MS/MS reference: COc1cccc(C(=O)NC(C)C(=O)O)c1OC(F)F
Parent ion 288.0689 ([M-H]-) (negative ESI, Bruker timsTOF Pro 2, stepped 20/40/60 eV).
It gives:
strong (>30%): 238.073 194.082 179.060
medium (5-30%): 288.069 178.051 146.025 136.017 108.022 88.041
weak (<5%): 176.071 166.051 161.048 151.063 151.027 114.019
Ion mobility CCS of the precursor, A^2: 164.7
